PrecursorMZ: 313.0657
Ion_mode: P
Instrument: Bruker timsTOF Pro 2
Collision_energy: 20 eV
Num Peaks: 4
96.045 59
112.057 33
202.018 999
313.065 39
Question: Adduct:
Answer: [M+H]+
Question: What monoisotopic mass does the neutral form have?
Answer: 312.0580
Question: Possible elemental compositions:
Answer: C13H13FN2O4S (+1.3 ppm), C10H11F3N2O6 (+4.8 ppm), C16H12N2O3S (+5.0 ppm), C8H16N4O5S2 (+7.1 ppm); 77 CHNOPSFCl formulas within 10 ppm
Question: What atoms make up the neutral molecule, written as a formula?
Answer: C13H13FN2O4S
Question: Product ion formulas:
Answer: 202.018 C7H8NO4S+, 112.057 C6H7FN+, 96.045 C5H6NO+
Question: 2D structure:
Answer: Cc1cc(CS(=O)(=O)CC(=O)Nc2ccccc2F)no1
